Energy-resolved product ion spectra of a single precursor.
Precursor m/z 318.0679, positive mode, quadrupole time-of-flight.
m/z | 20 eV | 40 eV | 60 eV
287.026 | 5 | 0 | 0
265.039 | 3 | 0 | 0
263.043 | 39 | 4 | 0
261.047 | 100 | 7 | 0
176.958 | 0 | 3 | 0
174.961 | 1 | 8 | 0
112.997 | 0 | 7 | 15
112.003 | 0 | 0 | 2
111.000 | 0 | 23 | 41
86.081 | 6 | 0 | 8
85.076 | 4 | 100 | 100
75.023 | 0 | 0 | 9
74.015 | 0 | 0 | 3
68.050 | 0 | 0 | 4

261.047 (C10H14ClN2O2S+) dominates at low energy and 85.076 (C4H9N2+) at high energy.
- What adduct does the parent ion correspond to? [M+H]+
- Which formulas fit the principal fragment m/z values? 261.047 C10H14ClN2O2S+; 111.000 C6H4Cl+; 85.076 C4H9N2+
- Top-ranked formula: C12H16ClN3O3S
- Structure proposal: CNC(=O)N1CCN(S(=O)(=O)c2ccc(Cl)cc2)CC1
